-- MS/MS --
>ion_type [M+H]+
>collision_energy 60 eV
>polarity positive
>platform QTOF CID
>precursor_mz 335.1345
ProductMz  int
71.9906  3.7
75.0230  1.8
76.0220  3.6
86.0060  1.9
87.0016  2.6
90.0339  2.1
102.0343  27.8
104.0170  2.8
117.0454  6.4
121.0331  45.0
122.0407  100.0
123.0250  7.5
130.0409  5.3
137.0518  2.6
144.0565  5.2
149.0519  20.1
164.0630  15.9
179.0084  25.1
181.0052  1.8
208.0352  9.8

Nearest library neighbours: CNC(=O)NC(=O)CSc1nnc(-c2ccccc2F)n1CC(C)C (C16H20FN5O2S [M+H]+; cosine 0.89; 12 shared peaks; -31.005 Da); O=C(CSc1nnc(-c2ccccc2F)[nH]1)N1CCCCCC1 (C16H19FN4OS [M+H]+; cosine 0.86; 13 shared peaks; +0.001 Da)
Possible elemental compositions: C16H19FN4OS (+2.6 ppm), C15H23FO5S (+6.6 ppm), C9H24FN4O4PS (+9.7 ppm); 63 CHNOPSFCl formulas within 10 ppm
Molecular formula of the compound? C16H19FN4OS
Annotate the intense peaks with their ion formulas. 208.0352 C9H7FN3S+; 179.0084 C8H4FN2S+; 164.0630 C8H7FN3+
Present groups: amide, thioether, benzene ring, aryl fluoride
Annotation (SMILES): CNC(=O)CSc1nnc(-c2ccccc2F)n1C1CCCC1
